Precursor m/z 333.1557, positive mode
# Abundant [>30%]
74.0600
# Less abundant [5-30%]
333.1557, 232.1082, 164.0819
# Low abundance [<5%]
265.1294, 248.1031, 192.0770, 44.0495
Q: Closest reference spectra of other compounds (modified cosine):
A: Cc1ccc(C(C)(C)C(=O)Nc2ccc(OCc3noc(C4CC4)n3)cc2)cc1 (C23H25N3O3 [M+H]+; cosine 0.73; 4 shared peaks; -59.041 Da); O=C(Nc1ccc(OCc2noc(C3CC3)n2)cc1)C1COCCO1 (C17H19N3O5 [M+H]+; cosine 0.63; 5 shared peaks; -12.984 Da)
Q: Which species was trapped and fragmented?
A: [M+H]+
Q: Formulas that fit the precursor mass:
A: C16H20N4O4 (-0.1 ppm), C13H24ClF3N2O2 (+1.8 ppm), C18H27Cl2F (+3.1 ppm); 26 CHNOPSFCl formulas within 5 ppm
Q: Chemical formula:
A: C16H20N4O4
Q: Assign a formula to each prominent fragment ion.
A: 232.1082 C12H14N3O2+, 164.0819 C8H10N3O+, 74.0600 C3H8NO+
Q: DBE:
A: 9
Q: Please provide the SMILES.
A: c1(NC(=O)C(N)COC)ccc(OCc2noc(C3CC3)n2)cc1
Q: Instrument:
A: Orbitrap ID-X
Q: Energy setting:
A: NCE 15%
